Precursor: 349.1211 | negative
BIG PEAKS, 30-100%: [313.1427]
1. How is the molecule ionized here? [M+Cl]-
2. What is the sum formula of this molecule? C19H22O4
3. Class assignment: Linear diarylheptanoids
4. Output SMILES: c1(CCC(=O)CCCCc2ccc(O)cc2)ccc(O)c(O)c1
5. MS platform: Orbitrap ID-X
6. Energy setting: NCE 15%
